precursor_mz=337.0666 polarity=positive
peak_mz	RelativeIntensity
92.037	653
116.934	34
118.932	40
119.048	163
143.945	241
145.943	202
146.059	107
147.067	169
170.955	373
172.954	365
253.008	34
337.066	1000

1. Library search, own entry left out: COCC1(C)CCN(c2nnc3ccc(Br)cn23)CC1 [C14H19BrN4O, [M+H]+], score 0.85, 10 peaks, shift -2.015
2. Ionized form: [M+H]+
3. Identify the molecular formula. C14H17BrN4O
4. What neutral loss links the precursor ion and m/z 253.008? C5H8O
5. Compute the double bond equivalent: 8
6. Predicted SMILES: CC1CN(c2nnc3ccc(Br)cn23)CC(C2CC2)O1
7. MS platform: Bruker timsTOF Pro 2
8. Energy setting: stepped 20/40/60 eV
9. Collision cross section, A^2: 172.6
